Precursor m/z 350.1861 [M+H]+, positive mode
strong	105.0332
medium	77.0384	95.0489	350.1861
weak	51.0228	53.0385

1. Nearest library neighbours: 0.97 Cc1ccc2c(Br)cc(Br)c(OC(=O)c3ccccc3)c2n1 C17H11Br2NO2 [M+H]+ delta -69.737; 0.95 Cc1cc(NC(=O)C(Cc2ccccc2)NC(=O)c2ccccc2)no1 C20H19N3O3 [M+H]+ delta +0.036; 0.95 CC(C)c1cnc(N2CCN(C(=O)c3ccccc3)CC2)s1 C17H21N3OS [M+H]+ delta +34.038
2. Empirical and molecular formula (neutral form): C21H23N3O2
3. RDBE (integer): 12
4. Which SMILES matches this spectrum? CCCCCCn1c(O)c(N=NC(=O)c2ccccc2)c2ccccc21
5. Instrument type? Orbitrap ID-X
6. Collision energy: stepped or merged NCE 20/30/60
